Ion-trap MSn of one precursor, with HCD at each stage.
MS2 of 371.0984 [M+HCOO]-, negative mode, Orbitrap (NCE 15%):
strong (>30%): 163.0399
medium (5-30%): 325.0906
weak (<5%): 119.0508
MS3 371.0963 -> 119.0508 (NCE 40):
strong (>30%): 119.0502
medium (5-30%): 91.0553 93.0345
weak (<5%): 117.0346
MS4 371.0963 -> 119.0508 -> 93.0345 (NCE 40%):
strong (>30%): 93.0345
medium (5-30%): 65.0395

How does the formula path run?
C16H19O10- -(C8H12O9)-> C8H7O- -(C2H2)-> C6H5O-
What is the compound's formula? C15H18O8
Chemical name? 4-O-beta-D-glucosyl-4-coumaric acid
SMILES: O=C(O)C=Cc1ccc(OC2OC(CO)C(O)C(O)C2O)cc1
